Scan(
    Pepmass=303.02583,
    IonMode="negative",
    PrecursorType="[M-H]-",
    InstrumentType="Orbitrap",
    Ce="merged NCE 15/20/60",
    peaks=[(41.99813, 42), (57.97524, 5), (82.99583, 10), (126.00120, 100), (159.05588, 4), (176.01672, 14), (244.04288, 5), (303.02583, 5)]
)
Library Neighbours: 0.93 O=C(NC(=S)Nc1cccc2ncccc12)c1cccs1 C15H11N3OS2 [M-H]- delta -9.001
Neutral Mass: 304.0340
Candidate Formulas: C14H7ClF2N4 (+1.2 ppm), C16H13ClO2S (+2.1 ppm), C14H12N2O2S2 (-3.0 ppm), C10H9FN2O8 (-3.9 ppm); 37 CHNOPSFCl formulas within 5 ppm
Formula: C14H12N2O2S2
Fragments: 176.01672 C9H6NOS-; 126.00120 C5H4NOS-; 82.99583 C4H3S-; 57.97524 CNS-; 41.99813 CNO-
Smiles: CC(=O)c1cccc(NC(=S)NC(=O)c2cccs2)c1
